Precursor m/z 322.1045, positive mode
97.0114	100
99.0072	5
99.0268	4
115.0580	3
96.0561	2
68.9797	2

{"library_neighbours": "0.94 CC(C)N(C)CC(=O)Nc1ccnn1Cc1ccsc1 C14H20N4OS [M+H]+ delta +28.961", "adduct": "[M+H]+", "neutral_mass": "321.0970", "candidate_formulas": "C15H19N3OS2 (+0.8 ppm), C12H20NO7P (-1.6 ppm), C9H16ClN7O4 (+6.2 ppm), C14H16ClN5O2 (-6.3 ppm), C9H13F2N7O4 (-7.7 ppm); 63 CHNOPSFCl formulas within 10 ppm", "formula": "C15H19N3OS2", "fragments": "115.0580 C6H11S+; 99.0268 C5H7S+; 97.0114 C5H5S+", "smiles": "O=C(CC1CCSCC1)Nc1ccnn1Cc1ccsc1", "instrument": "Bruker timsTOF Pro 2", "collision_energy": "60 eV", "ccs": "181.4"}
